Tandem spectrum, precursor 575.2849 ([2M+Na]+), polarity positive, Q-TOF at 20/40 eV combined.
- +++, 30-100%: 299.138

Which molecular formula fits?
C15H20N2O3
